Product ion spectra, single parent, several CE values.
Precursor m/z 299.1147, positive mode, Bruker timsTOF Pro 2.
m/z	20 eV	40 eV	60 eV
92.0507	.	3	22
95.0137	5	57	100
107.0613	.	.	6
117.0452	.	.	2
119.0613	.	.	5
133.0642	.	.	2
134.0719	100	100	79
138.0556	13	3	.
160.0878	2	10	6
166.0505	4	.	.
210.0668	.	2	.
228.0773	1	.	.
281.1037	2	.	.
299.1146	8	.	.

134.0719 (C7H8N3+) rules the low-energy spectrum, and 95.0137 (C5H3O2+) rules the high-energy one.
Which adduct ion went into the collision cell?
[M+H]+
Fragment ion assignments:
138.0556 C7H8NO2+, 134.0719 C7H8N3+, 95.0137 C5H3O2+, 92.0507 C6H6N+
Suggest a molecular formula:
C15H14N4O3
Structure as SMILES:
CC(NC(=O)c1ccoc1)C(=O)Nc1nc2ccccc2[nH]1
